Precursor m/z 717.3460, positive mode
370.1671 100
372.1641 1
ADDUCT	[2M+Na]+
FORMULA	C17H25N5OS
INSTRUMENT	Bruker timsTOF Pro 2
COLLISION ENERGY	40 eV
CCS	280.3
